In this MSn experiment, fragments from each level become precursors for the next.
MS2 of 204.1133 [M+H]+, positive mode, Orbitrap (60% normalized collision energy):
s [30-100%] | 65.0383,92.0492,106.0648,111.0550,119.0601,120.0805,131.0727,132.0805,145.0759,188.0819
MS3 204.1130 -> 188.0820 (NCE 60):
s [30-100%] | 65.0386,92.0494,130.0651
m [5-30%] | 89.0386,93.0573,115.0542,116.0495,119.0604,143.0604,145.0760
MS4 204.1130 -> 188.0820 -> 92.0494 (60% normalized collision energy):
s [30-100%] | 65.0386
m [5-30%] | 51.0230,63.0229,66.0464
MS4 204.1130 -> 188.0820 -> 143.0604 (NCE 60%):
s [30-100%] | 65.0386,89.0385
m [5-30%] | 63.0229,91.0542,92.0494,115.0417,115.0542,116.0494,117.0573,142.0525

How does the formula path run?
C11H14N3O+ -(CH4)-> C10H10N3O+ -(C4H4N2O)-> C6H6N+
C11H14N3O+ -(CH4)-> C10H10N3O+ -(CH3NO)-> C9H7N2+
What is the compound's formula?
C11H13N3O
So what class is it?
Benzene and substituted derivatives / Aniline and substituted anilines
Propose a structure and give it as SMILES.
CC1CC(=O)NN=C1c1ccc(N)cc1
